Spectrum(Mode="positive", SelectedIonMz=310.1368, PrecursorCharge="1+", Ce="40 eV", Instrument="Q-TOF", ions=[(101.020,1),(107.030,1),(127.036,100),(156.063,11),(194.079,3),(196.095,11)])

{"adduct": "[M+H]+", "precursor_ion": "C15H18F2N3O2+", "formula": "C15H17F2N3O2", "rdbe": "8", "smiles": "Cn1cc(OC2CN(Cc3c(F)cccc3F)CC2O)cn1"}
